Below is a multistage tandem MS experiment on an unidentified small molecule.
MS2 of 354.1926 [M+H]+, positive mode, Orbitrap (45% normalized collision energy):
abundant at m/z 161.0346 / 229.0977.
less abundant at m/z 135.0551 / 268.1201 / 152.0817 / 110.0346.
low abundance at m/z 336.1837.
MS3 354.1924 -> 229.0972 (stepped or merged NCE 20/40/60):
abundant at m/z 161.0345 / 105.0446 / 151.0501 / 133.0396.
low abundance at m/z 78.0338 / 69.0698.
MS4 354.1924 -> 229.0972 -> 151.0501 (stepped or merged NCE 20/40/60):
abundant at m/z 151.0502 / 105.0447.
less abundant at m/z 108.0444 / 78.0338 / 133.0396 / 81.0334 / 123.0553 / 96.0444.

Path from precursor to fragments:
C19H24N5O2+ -(C6H11N3)-> C13H13N2O2+
Q: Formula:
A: C19H23N5O2
Q: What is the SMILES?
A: CC(C)c1cc(NC(=O)c2ccc3c(c2)[nH]c(=O)n3C2CCCC2)n[nH]1
